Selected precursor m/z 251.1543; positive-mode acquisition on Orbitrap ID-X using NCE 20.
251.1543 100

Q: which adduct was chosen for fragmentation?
[M+H]+
Which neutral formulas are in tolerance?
C17H18N2 (+0.1 ppm), C7H16F2N8 (+1.7 ppm), C14H19FN2O (-4.5 ppm); 4 CHNOPSFCl formulas within 5 ppm
Best-fit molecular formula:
C17H18N2
